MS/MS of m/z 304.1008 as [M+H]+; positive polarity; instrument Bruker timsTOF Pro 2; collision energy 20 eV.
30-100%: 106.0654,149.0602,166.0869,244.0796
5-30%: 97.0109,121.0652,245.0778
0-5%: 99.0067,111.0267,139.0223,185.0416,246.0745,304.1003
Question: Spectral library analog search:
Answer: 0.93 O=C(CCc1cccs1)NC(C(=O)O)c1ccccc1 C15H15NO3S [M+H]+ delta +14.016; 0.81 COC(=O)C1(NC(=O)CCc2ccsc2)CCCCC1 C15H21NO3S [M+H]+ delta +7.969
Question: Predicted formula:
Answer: C16H17NO3S
Question: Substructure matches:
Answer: ester; amide; methoxy; benzene ring; thiophene
Question: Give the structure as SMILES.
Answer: COC(=O)C(NC(=O)CCc1cccs1)c1ccccc1
